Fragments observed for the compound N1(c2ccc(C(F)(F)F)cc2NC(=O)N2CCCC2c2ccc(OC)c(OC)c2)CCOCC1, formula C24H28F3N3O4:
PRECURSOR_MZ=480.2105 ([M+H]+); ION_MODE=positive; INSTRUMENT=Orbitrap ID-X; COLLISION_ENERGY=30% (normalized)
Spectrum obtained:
intense [over 30%]: 273.0845 [C12H12F3N2O2+] 208.1331 [C12H18NO2+] 191.1065 [C12H15O2+]
moderate [5 to 30%]: 165.0545 229.0587 [C10H8F3N2O+]
faint [up to 5%]: 247.1047 70.0651 [C4H8N+] 256.1025
